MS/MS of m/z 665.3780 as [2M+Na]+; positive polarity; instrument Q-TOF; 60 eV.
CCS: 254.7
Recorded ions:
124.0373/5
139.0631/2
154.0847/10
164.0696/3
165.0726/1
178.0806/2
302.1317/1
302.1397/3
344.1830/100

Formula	C18H27NO4
Precursor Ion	C36H54N2NaO8+
Groups	amide, alcohol, methoxy, benzene ring, pyrrolidine
Name	1-[(2S,4S)-2-(hydroxymethyl)-4-methoxypyrrolidin-1-yl]-2-[5-methyl-2-(propan-2-yl)phenoxy]ethan-1-one
Smiles	COC1CC(CO)N(C(=O)COc2cc(C)ccc2C(C)C)C1
